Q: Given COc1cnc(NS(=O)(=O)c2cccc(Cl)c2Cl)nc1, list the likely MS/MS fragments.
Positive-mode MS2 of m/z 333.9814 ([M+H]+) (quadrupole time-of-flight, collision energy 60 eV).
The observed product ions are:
| m/z | int | assignment |
| --- | --- | --- |
| 82.0408 | 100.0 | C3H4N3+ |
| 110.0357 | 40.3 | C4H4N3O+ |
| 144.9613 | 12.6 | C6H3Cl2+ |
| 108.9845 | 11.5 | C6H2Cl+ |
| 125.0594 | 9.0 |  |
| 190.0174 | 6.9 |  |
| 224.9852 | 5.6 |  |
| 172.9670 | 2.7 |  |
| 185.9755 | 2.3 |  |
